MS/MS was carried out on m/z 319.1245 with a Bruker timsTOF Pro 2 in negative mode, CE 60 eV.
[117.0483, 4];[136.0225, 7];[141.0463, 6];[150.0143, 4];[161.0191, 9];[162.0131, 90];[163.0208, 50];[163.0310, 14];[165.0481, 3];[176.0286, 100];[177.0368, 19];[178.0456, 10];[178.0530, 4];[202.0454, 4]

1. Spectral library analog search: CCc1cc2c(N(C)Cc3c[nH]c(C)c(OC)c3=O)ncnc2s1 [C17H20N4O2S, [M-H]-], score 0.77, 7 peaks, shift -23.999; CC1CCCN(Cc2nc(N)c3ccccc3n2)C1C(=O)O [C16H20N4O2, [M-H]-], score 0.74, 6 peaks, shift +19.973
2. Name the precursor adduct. [M-H]-
3. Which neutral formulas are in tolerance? C23H16N2 (+1.3 ppm), C15H20N4O2S (+3.4 ppm), C7H16F4N8O2 (-4.6 ppm), C17H18F2N2O2 (-5.8 ppm), C12H24N4O2S2 (-7.2 ppm); 47 CHNOPSFCl formulas within 10 ppm
4. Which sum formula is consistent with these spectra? C15H20N4O2S
5. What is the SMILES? CCc1cc2c(NCC(O)CN3CCCC3=O)ncnc2s1
